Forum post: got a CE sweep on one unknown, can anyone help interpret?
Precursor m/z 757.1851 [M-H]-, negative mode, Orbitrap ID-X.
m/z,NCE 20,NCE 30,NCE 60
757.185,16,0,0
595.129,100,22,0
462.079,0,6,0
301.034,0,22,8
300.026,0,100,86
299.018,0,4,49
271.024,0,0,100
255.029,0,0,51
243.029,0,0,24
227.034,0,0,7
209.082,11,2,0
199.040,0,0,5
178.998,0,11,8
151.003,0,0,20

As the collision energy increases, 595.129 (C26H27O16-) gives way to 271.024 (C14H7O6-) as the dominant ion.
Question: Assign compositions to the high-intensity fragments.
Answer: 595.129 C26H27O16-, 301.034 C15H9O7-, 300.026 C15H8O7-, 299.018 C15H7O7-, 271.024 C14H7O6-, 255.029 C14H7O5-, 151.003 C7H3O4-
Question: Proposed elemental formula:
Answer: C32H38O21
Question: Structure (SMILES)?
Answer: O=c1c(OC2OC(CO)C(O)C(OC3OC(CO)C(O)C(O)C3OC3OCC(O)C(O)C3O)C2O)c(-c2ccc(O)c(O)c2)oc2cc(O)cc(O)c12
